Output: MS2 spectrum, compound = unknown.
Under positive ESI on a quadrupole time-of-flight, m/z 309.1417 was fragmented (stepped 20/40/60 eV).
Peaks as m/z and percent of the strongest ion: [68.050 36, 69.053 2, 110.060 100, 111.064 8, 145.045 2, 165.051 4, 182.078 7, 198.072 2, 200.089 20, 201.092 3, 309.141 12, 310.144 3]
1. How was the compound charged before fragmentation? [M+H]+
2. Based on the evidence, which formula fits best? C16H18F2N2O2
3. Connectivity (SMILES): Cc1noc(C)c1CN1CC(O)CC1c1ccc(F)c(F)c1
